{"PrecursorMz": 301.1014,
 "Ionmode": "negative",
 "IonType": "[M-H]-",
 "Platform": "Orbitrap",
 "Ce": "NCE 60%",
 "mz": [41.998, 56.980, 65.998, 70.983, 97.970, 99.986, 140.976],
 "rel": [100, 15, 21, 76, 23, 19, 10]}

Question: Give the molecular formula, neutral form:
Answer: C16H18N2O2S
Question: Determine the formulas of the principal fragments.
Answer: 97.970 C3NOS-, 70.983 C2HNS-, 41.998 CNO-
Question: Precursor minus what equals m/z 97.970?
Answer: C13H17NO
Question: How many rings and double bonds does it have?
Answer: 9
Question: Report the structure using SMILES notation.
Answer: Cc1cccc(C2CCCN2C(=O)c2csc(=O)[nH]2)c1C
